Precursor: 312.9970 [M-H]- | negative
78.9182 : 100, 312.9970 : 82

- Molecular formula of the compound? C15H11BrN2O
- Enter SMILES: Cc1nn(-c2ccc(Br)cc2)c2c(=O)ccccc12
- Instrument: Orbitrap ID-X
- Collision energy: merged NCE 20/45/60
